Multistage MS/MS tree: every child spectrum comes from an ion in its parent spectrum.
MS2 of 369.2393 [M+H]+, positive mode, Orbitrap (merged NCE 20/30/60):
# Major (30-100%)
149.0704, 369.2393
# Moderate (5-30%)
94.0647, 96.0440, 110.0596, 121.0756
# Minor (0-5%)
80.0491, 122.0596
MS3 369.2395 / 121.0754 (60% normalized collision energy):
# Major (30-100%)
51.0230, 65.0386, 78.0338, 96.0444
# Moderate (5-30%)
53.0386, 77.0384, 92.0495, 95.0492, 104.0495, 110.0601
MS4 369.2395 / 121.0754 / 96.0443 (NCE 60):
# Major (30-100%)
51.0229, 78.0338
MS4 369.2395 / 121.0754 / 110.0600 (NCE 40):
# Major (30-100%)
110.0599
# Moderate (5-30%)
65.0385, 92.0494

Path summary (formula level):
C20H29N6O+, minus C13H20N4O gives C7H9N2+
1. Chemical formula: C20H28N6O
2. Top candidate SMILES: Cc1cc(N2CCN(C(=O)c3cccnc3N(C)C)CC2)nc(C(C)C)n1
3. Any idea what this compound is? N,N-dimethyl-3-{4-[6-methyl-2-(propan-2-yl)pyrimidin-4-yl]piperazine-1-carbonyl}pyridin-2-amine
